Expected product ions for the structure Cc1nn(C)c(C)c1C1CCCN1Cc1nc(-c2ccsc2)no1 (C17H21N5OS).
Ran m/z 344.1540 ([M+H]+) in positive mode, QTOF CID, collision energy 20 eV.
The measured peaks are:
(82.0652, 38)
(97.0756, 30)
(123.0915, 47)
(137.0166, 31)
(163.1208, 32)
(192.1483, 75)
(206.0736, 70)
(234.0701, 1000)
(236.0661, 47)
(344.1538, 88)
